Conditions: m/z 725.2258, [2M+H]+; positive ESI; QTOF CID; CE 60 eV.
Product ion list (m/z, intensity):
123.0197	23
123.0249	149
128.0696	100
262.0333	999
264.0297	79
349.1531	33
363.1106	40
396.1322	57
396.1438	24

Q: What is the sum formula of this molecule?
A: C18H19FN2O3S
Q: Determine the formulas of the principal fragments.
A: 262.0333 C13H9FNO2S+, 128.0696 C6H10NO2+
Q: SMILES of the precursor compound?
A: Cc1cc(NC(=O)c2cccc(F)c2)sc1C(=O)N1CCOC(C)C1
